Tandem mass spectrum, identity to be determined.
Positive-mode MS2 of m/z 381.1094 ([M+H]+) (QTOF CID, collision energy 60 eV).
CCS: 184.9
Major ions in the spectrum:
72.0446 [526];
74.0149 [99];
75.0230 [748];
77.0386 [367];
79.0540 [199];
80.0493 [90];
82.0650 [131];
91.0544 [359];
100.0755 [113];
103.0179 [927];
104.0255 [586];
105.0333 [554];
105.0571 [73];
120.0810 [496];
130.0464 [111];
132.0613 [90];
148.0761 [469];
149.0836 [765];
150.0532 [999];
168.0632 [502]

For [M+H]+ the neutral molecule weighs 381.1094 - 1.0073 = 380.1021.
At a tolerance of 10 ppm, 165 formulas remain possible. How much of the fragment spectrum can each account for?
C13H13F5N6O2 +0.3 ppm, 100%
C15H19F3N2O4S +0.9 ppm, 100%
C21H20N2OS2 +1.1 ppm, 100%
C18H16ClF3N4 +1.5 ppm, 100%
No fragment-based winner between C15H19F3N2O4S and C13H13F5N6O2; C15H19F3N2O4S is assigned (+0.9 ppm, RDBE 6).
Product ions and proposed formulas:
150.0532 C6H7F3N+, loss of C9H13NO4S
149.0836 C9H11NO+, loss of C6H9F3NO3S
104.0255 C7H4O+, loss of C8H16F3N2O3S
103.0179 C7H3O+, loss of C8H17F3N2O3S
75.0230 C6H3+, loss of C9H17F3N2O4S
Compound: 3-{[4-hydroxy-4-(trifluoromethyl)piperidin-1-yl]sulfonyl}-N,N-dimethylbenzamide. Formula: C15H19F3N2O4S. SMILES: CN(C)C(=O)c1cccc(S(=O)(=O)N2CCC(O)(C(F)(F)F)CC2)c1.
